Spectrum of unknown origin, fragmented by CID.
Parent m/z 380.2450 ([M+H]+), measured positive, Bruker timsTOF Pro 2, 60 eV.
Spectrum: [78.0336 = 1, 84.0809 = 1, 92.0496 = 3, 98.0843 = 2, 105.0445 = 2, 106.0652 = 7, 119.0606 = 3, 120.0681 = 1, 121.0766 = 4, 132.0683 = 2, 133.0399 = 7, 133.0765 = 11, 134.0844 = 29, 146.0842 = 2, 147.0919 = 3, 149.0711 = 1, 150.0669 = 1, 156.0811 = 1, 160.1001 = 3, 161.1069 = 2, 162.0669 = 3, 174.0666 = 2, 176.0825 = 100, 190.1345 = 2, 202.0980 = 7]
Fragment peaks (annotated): 202.0980 C11H12N3O+; 176.0825 C9H10N3O+; 134.0844 C8H10N2+; 133.0765 C8H9N2+; 133.0399 C7H5N2O+. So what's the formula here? C22H29N5O. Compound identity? 6-methyl-N-{[6-(4-methylpiperazin-1-yl)pyridin-3-yl]methyl}-1,2,3,4-tetrahydroisoquinoline-2-carboxamide. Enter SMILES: Cc1ccc2c(c1)CCN(C(=O)NCc1ccc(N3CCN(C)CC3)nc1)C2.
